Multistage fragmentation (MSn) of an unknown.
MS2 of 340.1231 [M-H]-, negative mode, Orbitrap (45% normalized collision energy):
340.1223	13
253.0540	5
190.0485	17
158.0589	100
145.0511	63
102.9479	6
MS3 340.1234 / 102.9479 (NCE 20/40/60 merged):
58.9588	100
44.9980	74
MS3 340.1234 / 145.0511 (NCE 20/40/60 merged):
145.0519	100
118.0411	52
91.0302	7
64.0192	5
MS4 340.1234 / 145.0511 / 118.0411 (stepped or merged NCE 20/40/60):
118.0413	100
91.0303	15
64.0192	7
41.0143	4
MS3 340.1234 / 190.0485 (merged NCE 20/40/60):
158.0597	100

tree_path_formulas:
C17H18N5OS-, minus C10H13NOS gives C7H5N4-, minus CHN gives C6H4N3-
Question: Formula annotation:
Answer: C17H19N5OS
Question: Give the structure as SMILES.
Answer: C(Nc1ncnc2ncccc12)C(c1ccsc1)N1CCOCC1
